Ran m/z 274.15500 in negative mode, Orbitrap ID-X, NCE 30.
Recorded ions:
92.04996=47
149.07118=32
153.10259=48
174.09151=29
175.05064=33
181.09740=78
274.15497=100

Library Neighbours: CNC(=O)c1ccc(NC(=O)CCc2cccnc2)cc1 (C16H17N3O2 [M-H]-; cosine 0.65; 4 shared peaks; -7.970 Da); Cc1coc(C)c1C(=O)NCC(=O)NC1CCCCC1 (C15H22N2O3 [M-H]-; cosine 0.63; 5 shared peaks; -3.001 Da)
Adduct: [M-H]-
Formula: C15H21N3O2
Fragments: 181.09740 C9H13N2O2-, 175.05064 C9H7N2O2-, 153.10259 C8H13N2O-, 149.07118 C8H9N2O-, 92.04996 C6H6N-
Smiles: Cc1ncccc1C(=O)NCC(=O)NC1CCCCC1
